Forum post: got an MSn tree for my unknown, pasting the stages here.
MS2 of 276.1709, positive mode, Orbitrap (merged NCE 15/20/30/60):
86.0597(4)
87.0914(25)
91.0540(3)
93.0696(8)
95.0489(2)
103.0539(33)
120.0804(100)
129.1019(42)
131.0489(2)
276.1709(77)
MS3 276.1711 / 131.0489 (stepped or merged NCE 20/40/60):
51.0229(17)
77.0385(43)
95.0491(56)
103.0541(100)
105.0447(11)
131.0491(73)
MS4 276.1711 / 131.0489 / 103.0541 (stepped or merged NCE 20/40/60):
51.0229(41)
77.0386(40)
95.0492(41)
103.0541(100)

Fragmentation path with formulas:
C15H22N3O2+, minus C6H15N3O gives C9H7O+, minus CO gives C8H7+
- Which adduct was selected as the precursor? [M+H]+
- Formula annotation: C15H21N3O2
- Candidate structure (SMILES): N1(C(=O)C(N)Cc2ccccc2)CCN(C(C)=O)CC1
